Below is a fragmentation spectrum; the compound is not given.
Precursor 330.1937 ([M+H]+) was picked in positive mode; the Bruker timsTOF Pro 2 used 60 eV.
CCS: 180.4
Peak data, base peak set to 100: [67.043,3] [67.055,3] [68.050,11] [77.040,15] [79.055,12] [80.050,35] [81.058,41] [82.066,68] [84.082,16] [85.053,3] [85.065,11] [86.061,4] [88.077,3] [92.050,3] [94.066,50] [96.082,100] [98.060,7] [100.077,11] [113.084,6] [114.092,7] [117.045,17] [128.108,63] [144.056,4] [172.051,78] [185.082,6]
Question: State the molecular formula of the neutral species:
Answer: C17H23N5O2
Question: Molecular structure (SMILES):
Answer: COC1CC(CN(C)C(=O)c2ncn(-c3ccccc3)n2)N(C)C1
Question: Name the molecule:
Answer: N-{[(2S,4S)-4-methoxy-1-methylpyrrolidin-2-yl]methyl}-N-methyl-1-phenyl-1H-1,2,4-triazole-3-carboxamide
